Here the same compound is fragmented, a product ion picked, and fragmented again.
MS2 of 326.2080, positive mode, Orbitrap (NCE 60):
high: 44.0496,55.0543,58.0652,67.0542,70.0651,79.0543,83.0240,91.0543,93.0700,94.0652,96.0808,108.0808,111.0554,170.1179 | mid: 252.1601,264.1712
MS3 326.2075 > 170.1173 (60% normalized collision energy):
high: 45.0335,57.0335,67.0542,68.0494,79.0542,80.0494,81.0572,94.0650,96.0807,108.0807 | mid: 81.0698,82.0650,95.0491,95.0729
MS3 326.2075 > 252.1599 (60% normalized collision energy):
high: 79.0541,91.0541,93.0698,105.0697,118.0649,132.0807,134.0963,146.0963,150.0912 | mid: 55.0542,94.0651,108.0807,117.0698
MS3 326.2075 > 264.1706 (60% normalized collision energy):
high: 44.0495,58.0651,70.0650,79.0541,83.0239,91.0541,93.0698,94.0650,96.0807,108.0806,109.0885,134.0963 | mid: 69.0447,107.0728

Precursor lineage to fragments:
C16H28N3O4+ -(C7H12N2O2)-> C9H16NO2+
C16H28N3O4+ -(C2H6O2)-> C14H22N3O2+
ADDUCT: [M+H]+
FORMULA: C16H27N3O4
SMILES: Cc1noc(C2CCCOC2C2CCN(CC(O)CO)CC2)n1
